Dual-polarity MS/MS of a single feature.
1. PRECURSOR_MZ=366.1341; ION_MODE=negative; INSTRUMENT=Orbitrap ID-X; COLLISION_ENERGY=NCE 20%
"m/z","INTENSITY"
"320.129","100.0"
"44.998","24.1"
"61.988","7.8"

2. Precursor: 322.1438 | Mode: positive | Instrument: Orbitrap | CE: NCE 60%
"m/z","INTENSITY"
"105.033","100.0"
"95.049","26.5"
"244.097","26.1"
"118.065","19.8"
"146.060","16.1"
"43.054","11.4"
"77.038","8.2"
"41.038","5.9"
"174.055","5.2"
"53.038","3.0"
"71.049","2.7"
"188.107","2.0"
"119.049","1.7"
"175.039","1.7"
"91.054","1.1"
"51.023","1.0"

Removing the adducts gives 321.1359 from 366.1341 as [M+HCOO]-, 321.1365 from 322.1438 as [M+H]+.
Based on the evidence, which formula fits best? C20H19NO3. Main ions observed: from the [M+H]+ precursor, 244.097 C14H14NO3+, 146.060 C9H8NO+, 118.065 C8H8N+, 105.033 C7H5O+, 43.054 C3H7+. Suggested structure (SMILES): Cc1c(C(=O)c2ccccc2)oc2cc(NC(=O)C(C)C)ccc12.
